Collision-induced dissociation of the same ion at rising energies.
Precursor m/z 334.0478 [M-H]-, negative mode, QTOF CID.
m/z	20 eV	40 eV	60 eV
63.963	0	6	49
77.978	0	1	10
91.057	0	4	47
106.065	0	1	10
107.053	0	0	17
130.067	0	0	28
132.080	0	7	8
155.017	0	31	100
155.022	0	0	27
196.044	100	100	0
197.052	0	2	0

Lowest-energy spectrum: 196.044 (C9H10NO2S-) on top. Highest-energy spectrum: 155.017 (C7H7O2S-) on top.
{"fragments": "196.044 C9H10NO2S-, 155.017 C7H7O2S-, 63.963 O2S-", "formula": "C12H12F3N3O3S", "name": "4-methyl-N-{1-[3-(trifluoromethyl)-1,2,4-oxadiazol-5-yl]ethyl}benzene-1-sulfonamide", "smiles": "o1nc(C(F)(F)F)nc1C(C)NS(=O)(=O)c1ccc(C)cc1"}
